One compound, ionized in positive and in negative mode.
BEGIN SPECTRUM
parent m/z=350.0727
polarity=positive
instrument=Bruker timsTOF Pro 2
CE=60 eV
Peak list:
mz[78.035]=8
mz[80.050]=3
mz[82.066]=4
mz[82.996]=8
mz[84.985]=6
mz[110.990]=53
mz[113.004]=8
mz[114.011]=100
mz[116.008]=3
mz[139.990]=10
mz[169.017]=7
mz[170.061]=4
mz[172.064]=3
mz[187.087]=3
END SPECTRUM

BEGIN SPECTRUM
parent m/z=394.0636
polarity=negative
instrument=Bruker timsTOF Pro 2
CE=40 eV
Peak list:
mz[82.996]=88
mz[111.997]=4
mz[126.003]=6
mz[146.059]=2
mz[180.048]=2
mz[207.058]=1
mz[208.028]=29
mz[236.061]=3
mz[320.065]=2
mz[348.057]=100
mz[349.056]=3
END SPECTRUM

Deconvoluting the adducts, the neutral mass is 349.0654 from 350.0727 as [M+H]+, 349.0654 from 394.0636 as [M+HCOO]-.
{"formula": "C16H16ClN3O2S", "fragments": "from the [M+H]+ precursor, 139.990 C6H3ClNO+, 113.004 C5H5OS+, 110.990 C5H3OS+, 82.996 C4H3S+, 78.035 C5H4N+", "smiles": "O=C(NC1CCN(C(=O)c2ccncc2Cl)CC1)c1ccsc1"}
